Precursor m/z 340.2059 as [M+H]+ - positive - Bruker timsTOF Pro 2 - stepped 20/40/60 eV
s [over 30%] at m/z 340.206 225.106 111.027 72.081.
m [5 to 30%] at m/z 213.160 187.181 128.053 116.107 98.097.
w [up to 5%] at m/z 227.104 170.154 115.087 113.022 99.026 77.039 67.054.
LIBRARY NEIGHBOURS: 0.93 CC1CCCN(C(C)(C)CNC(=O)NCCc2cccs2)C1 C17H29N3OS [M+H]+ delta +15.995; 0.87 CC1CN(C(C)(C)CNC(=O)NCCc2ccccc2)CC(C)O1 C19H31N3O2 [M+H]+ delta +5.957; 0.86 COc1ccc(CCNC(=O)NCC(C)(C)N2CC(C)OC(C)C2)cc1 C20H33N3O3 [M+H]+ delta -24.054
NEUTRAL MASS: 339.1980
FORMULA: C17H29N3O2S
SMILES: CC1CN(C(C)(C)CNC(=O)NCCc2cccs2)CC(C)O1
